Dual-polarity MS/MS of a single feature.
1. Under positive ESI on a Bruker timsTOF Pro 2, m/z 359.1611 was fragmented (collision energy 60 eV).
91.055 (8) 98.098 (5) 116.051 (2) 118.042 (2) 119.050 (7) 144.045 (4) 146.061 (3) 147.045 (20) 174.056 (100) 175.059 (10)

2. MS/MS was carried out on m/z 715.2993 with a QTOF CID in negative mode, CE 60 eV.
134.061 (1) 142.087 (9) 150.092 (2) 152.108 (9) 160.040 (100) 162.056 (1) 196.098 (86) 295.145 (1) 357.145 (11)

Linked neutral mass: 358.1538 from 359.1611 as [M+H]+; 358.1533 from 715.2993 as [2M-H]-
Formula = C19H22N2O5
Fragments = from the [M+H]+ precursor, 174.056 C10H8NO2+; 147.045 C9H7O2+; 119.050 C8H7O+; 98.098 C6H12N+; 91.055 C7H7+
Smiles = C1(NC(=O)CCN2C(=O)c3ccc(C)cc3C2=O)(C(=O)O)CCCCC1
